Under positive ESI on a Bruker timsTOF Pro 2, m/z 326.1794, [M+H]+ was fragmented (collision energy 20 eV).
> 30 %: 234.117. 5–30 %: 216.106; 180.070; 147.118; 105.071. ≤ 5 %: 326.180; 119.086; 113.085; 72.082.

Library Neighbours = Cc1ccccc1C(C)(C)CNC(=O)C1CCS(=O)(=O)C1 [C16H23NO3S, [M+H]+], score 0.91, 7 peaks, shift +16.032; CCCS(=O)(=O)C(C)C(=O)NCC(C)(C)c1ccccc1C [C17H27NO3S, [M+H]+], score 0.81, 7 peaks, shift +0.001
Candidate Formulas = C12H22F3N5O2 (-1.3 ppm), C17H27NO3S (+2.9 ppm), C12H28ClN5OS (+5.6 ppm); 23 CHNOPSFCl formulas within 10 ppm
Formula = C17H27NO3S
Name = N-[2-methyl-2-(2-methylphenyl)propyl]-2-(2-methylpropanesulfonyl)acetamide
Smiles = Cc1ccccc1C(C)(C)CNC(=O)CS(=O)(=O)CC(C)C
